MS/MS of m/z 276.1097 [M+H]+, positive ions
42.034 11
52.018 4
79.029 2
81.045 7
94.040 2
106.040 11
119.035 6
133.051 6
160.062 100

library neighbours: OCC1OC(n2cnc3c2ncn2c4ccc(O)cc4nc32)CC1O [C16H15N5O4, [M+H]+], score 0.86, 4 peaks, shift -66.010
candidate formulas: C9H14FN5O4 (-2.0 ppm), C12H13N5O3 (+2.1 ppm), C10H18N3O4P (-3.9 ppm), C9H17ClF3N3O (+4.4 ppm); 13 CHNOPSFCl formulas within 5 ppm
formula: C12H13N5O3
rdbe: 9
class: Imidazopyrimidines / Purines and purine derivatives
name: Ethenodeoxyadenosine
smiles: OCC1OC(n2cnc3c2ncn2ccnc32)CC1O
instrument: Orbitrap ID-X, MSn scans merged into one pseudo-MS2
collision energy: stepped or merged NCE 15/20/40/60
